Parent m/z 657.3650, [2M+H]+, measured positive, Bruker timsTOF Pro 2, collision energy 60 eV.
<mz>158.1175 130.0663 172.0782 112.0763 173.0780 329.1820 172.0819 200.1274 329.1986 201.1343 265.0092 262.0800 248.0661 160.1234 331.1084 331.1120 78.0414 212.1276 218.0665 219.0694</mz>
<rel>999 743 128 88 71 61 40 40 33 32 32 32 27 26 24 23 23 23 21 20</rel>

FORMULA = C19H24N2O3
PRECURSOR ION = C38H49N4O6+
FRAGMENTS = 172.0782 C11H10NO+, 158.1175 C8H16NO2+, 130.0663 C9H8N+, 112.0763 C6H10NO+
SMILES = CCOC(=O)C1CCN(C(=O)CCc2c[nH]c3ccccc23)CC1
